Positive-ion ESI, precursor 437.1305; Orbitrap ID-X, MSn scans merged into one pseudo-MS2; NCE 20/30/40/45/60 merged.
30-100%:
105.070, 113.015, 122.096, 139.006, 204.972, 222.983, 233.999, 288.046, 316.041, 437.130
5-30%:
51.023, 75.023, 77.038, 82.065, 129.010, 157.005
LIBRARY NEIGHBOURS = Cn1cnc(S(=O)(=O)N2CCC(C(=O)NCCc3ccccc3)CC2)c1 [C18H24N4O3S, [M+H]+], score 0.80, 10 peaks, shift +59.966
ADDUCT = [M+H]+
CANDIDATE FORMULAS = C21H22ClF5O2 (+0.9 ppm), C21H25ClN2O4S (+2.0 ppm), C20H30Cl2O4S (-2.2 ppm); 137 CHNOPSFCl formulas within 5 ppm
FORMULA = C21H25ClN2O4S
FRAGMENTS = 316.041 C13H15ClNO4S+; 288.046 C12H15ClNO3S+; 233.999 C8H9ClNO3S+; 204.972 C7H6ClO3S+; 105.070 C8H9+
CLASS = Benzenoids / Benzene and substituted derivatives
SMILES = COc1ccc(Cl)cc1S(=O)(=O)N1CCC(C(=O)NCCc2ccccc2)CC1
